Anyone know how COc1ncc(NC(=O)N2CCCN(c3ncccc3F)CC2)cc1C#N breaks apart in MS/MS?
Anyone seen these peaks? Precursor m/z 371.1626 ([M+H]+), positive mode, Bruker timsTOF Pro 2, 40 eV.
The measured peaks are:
dominant (> 30 %): [125.0518 139.0673 153.0828 176.0462 196.1253 222.1045]
intermediate (5–30 %): [121.0405 148.0511 149.0376 151.0669 180.0946 194.0733 194.1094]
minor (≤ 5 %): [119.0251 137.0514 161.0224]
Collision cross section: 182.5
